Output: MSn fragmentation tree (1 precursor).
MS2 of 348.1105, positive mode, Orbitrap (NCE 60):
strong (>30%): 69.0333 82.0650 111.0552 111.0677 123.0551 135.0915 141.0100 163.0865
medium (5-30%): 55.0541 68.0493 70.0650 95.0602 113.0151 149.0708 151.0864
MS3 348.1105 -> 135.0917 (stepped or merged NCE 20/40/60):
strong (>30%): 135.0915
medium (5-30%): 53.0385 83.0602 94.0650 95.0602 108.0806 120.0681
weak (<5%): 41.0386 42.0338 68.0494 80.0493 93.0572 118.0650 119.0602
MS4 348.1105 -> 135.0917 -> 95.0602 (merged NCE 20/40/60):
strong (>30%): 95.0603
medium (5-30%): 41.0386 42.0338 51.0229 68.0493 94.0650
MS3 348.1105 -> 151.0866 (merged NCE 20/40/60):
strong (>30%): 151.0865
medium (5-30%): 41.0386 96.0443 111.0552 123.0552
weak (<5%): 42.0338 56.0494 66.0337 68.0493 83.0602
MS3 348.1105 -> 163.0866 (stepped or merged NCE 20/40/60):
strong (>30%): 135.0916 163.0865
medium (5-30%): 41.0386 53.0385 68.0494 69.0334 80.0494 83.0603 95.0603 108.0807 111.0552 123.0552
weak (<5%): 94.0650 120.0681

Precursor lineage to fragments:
C17H19ClN3O3+ -(C9H8ClNO3)-> C8H11N2+ -(C3H4)-> C5H7N2+
C17H19ClN3O3+ -(C9H8ClNO2)-> C8H11N2O+
C17H19ClN3O3+ -(C8H8ClNO2)-> C9H11N2O+
What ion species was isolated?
[M+H]+
Write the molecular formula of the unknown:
C17H18ClN3O3
Proposed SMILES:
Cc1ccc(=O)n(CC2CN(C(=O)COc3cccc(Cl)c3)C2)n1
